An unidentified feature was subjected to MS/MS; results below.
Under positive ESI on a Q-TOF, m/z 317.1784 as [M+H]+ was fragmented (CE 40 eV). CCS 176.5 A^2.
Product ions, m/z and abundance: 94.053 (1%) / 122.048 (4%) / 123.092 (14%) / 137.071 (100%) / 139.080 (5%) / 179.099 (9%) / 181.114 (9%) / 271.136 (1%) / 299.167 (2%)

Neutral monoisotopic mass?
316.1699
Suggest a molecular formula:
C17H21FN4O
Rings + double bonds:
9
What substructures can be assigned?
amide; aniline nitrogen; benzene ring; pyrrolidine; pyrazole; aryl fluoride
Please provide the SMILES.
c1cc(F)c(NC(=O)c2cc(C(C)C)[nH]n2)c(N2CCCC2)c1
